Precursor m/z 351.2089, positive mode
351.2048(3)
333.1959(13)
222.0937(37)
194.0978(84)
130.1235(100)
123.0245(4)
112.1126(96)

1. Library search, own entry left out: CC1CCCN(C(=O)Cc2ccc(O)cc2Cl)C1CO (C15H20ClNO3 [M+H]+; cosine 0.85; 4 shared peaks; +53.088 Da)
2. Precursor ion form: [M+H]+
3. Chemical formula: C19H27FN2O3
4. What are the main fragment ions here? 333.1959 C19H26FN2O2+; 222.0937 C12H13FNO2+; 194.0978 C11H13FNO+; 130.1235 C7H16NO+; 123.0245 C7H4FO+; 112.1126 C7H14N+
5. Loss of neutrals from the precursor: H2O (water) to 333.1959
6. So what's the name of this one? 2-[(2-fluorophenyl)formamido]-N-[(1-hydroxycyclopentyl)methyl]-N,3-dimethylbutanamide
7. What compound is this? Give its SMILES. CC(C)C(NC(=O)c1ccccc1F)C(=O)N(C)CC1(O)CCCC1
8. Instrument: Bruker timsTOF Pro 2
9. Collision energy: 20 eV
10. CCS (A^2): 182.3
